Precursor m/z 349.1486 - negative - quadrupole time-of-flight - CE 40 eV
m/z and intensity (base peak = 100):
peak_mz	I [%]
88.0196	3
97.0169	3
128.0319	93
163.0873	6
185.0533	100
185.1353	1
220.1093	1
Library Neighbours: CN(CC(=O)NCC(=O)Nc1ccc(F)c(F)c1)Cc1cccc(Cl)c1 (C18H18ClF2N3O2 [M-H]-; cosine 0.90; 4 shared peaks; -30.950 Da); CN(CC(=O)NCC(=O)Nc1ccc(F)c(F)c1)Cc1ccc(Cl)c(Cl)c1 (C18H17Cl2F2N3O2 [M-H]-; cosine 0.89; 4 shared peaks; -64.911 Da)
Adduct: [M-H]-
Neutral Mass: 350.1554
Candidate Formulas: C17H20F2N4O2 (+1.3 ppm), C13H27N4O3PS (+4.9 ppm), C14H26F4O3S (+5.7 ppm); 61 CHNOPSFCl formulas within 10 ppm
Formula: C17H20F2N4O2
Precursor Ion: C17H19F2N4O2-
Fragments: 185.0533 C8H7F2N2O-; 163.0873 C9H11N2O-; 128.0319 C6H4F2N-
Smiles: c1(NC(=O)CNC(=O)CCc2c(C)nn(C)c2C)ccc(F)c(F)c1
